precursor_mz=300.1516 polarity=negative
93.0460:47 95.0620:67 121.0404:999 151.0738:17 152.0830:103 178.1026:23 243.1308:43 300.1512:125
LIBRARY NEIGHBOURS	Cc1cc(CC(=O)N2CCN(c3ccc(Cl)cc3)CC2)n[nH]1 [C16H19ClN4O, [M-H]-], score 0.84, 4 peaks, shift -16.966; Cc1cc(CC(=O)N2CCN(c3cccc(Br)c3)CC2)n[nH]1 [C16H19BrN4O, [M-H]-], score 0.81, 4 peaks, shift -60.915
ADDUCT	[M-H]-
FORMULA	C17H20FN3O
FRAGMENTS	152.0830 C7H10N3O-, 121.0404 C6H5N2O-, 95.0620 C5H7N2-, 93.0460 C5H5N2-
SMILES	Cc1cc(CC(=O)N(C)C(c2ccc(F)cc2)C2CC2)n[nH]1
INSTRUMENT	Bruker timsTOF Pro 2
COLLISION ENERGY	20 eV
CCS	171.4
